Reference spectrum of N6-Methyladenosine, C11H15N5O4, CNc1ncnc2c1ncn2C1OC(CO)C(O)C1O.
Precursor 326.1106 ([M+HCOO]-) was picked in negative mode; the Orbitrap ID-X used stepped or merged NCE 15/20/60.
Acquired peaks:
strong (>30%): 148.062 [C6H6N5-] 44.998
medium (5-30%): 280.104 [C11H14N5O4-] 133.039 [C5H3N5-]
weak (<5%): 326.109
